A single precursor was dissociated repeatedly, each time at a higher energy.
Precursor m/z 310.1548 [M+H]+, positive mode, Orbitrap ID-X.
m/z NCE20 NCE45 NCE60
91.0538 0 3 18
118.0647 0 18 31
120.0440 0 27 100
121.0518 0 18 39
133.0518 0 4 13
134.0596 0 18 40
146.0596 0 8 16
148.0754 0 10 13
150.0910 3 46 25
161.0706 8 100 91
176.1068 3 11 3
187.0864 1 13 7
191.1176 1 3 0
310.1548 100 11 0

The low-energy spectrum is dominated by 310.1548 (C18H20N3O2+), the high-energy spectrum by 120.0440 (C7H6NO+).
1. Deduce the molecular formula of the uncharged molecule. C18H19N3O2
2. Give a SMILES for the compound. COc1ccccc1N1CCN(c2nc3ccccc3o2)CC1
